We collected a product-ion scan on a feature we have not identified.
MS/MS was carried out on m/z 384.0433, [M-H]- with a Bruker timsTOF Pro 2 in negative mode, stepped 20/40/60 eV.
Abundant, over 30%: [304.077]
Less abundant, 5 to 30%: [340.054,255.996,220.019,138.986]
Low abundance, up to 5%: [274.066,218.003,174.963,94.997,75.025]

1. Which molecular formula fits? C15H16ClN3O5S
2. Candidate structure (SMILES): O=C(O)c1ccc(S(=O)(=O)Nc2ccn(C3CCOCC3)n2)cc1Cl
